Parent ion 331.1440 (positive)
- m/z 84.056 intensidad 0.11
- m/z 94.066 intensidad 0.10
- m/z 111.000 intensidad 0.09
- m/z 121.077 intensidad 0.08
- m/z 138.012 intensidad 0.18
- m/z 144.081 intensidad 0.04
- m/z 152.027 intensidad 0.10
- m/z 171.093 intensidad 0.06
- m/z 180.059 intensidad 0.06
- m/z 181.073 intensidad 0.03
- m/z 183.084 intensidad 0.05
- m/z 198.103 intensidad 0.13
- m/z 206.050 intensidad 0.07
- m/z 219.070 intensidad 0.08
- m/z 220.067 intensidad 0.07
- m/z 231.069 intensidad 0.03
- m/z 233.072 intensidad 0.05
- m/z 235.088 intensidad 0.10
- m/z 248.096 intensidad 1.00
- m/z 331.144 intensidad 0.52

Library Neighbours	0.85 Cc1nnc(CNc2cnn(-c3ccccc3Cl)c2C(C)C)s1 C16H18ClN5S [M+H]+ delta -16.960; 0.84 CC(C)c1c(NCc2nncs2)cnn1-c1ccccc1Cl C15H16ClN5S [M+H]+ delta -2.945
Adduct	[M+H]+
Formula	C16H19ClN6
Precursor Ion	C16H20ClN6+
Fragments	248.096 C13H15ClN3+, 198.103 C12H12N3+, 84.056 C3H6N3+
Groups	benzene ring, pyrazole, aryl chloride
Smiles	CC(C)c1c(NCc2ncnn2C)cnn1-c1ccccc1Cl
Instrument	Bruker timsTOF Pro 2
Collision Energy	stepped 20/40/60 eV
Ccs	178.0
